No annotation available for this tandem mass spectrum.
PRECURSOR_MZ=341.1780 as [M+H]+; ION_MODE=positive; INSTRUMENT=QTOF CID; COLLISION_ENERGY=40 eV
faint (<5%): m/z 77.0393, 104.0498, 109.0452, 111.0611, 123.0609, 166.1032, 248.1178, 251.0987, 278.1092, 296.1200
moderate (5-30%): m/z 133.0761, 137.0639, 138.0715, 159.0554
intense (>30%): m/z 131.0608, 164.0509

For [M+H]+ the neutral molecule weighs 341.1780 - 1.0073 = 340.1707.
Formula: C19H21FN4O, +2.3 ppm, RDBE 11 (one of 42 candidates at 10 ppm).
Product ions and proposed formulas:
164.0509 C9H7FNO+, loss of C10H15N3
159.0554 C9H7N2O+, loss of C10H15FN2
138.0715 C8H9FN+, loss of C11H13N3O
137.0639 C8H8FN+, loss of C11H14N3O
133.0761 C8H9N2+, loss of C11H13FN2O
131.0608 C8H7N2+, loss of C11H15FN2O
109.0452 C7H6F+, loss of C12H16N4O; fluorobenzyl
Best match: N-({4-[(dimethylamino)methyl]-3-fluorophenyl}methyl)-2-(1H-indazol-3-yl)acetamide (C19H21FN4O), SMILES CN(C)Cc1ccc(CNC(=O)Cc2n[nH]c3ccccc23)cc1F
